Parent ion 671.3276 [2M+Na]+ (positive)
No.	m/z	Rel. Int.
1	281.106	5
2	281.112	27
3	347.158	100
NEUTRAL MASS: 324.1699
FORMULA: C17H20N6O
FRAGMENTS: 347.158 C17H20N6NaO+; 281.112 C12H14N6NaO+
SMILES: C1=CC2CC1C1CN(C(=O)c3nnn(-c4cnn(C)c4)c3C)CC21
INSTRUMENT: Bruker timsTOF Pro 2
COLLISION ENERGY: stepped 20/40/60 eV
CCS: 268.6
